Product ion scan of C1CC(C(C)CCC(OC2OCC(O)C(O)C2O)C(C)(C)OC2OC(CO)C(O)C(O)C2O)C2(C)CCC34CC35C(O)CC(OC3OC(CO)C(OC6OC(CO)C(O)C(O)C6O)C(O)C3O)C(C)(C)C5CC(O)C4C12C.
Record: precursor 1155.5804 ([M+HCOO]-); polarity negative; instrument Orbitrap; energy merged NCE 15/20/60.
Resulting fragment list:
Strong [over 30%]	71.0134; 85.0291; 89.0240; 101.0240; 113.0242
